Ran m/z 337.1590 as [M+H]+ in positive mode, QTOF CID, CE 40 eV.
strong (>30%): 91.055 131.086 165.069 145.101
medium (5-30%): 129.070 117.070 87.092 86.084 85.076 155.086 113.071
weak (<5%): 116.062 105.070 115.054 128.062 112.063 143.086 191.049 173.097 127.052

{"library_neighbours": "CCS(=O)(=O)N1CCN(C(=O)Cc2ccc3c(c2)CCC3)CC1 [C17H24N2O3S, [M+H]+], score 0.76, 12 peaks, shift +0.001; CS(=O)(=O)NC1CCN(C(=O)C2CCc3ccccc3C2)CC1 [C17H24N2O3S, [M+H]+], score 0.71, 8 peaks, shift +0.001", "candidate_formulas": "C17H24N2O3S (+2.9 ppm), C11H24ClF3N4O2 (-6.7 ppm), C18H25O4P (+8.0 ppm), C14H26ClFN4S (-10.0 ppm); 50 CHNOPSFCl formulas within 10 ppm", "formula": "C17H24N2O3S", "fragments": "165.069 C5H13N2O2S+; 145.101 C11H13+; 131.086 C10H11+; 129.070 C10H9+; 91.055 C7H7+", "smiles": "CS(=O)(=O)N1CCN(C(=O)CC2CC2Cc2ccccc2)CC1", "name": "rac-2-[(1R,2R)-2-benzylcyclopropyl]-1-(4-methanesulfonylpiperazin-1-yl)ethan-1-one"}
